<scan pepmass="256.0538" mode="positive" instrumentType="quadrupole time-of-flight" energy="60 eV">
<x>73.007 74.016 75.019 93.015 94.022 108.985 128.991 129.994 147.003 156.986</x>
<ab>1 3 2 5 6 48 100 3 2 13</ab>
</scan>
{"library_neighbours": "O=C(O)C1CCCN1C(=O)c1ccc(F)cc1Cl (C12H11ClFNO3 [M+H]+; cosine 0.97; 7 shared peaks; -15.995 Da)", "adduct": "[M+H-CH3OH]+", "candidate_formulas": "C13H15ClFNO3 (+1.0 ppm), C9H16F2NO5P (-2.4 ppm), C22H9N (-2.7 ppm), C7H18N3O5PS (+7.9 ppm), C10H9N9S (+9.0 ppm); 39 CHNOPSFCl formulas within 10 ppm", "formula": "C13H15ClFNO3", "fragments": "156.986 C7H3ClFO+; 128.991 C6H3ClF+; 94.022 C6H3F+; 93.015 C6H2F+", "smiles": "COC(=O)C(C)(C)CNC(=O)c1cccc(F)c1Cl"}
